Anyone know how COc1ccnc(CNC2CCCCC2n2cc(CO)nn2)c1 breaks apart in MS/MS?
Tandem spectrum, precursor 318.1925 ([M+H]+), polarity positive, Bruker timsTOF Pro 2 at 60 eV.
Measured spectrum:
>30%: [122.061 [C7H8NO+]	123.069 [C5H7N4+]]
5-30%: [80.050 [C5H6N+]	92.050 [C6H6N+]	93.058 [C6H7N+]	94.066 [C6H8N+]	96.082 [C6H10N+]	110.060 [C6H8NO+]]
Collision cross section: 175.5
